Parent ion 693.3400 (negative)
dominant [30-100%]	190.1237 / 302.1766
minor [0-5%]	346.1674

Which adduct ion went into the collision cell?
[2M-H]-
Monoisotopic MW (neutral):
347.1733
Formula:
C19H25NO5
What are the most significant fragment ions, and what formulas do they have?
346.1674 C19H24NO5-; 302.1766 C18H24NO3-; 190.1237 C12H16NO-
Best-matching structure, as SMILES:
C1CCCCC1Oc1cccc(NC(=O)C2(C(=O)O)CCOCC2)c1
MS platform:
Bruker timsTOF Pro 2
CE:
40 eV
Collision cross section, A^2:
256.8
